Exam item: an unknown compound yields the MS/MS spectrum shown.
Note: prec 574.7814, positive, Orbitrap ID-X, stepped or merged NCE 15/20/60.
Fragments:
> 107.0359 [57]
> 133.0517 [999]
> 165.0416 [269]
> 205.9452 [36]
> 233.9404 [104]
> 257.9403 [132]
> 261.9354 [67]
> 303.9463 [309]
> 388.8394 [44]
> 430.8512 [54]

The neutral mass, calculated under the [M+NH4]+ assumption, is 574.7814 - 18.0338 = 556.7476 Da.
Elemental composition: C9H6I3NO3, -1.1 ppm, RDBE 6.
Fragment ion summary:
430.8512 C9H7I2NO3+, loss of H3IN
388.8394 C7H5I2NO2+, loss of C2H5INO
303.9463 C9H7INO3+, loss of H3I2N
257.9403 C8H5INO+, loss of CH5I2NO2
What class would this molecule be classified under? Benzenoids > Benzene and substituted derivatives > Benzoic acids and derivatives
This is Acetrizoic acid (C9H6I3NO3): CC(=O)Nc1c(I)cc(I)c(C(=O)O)c1I
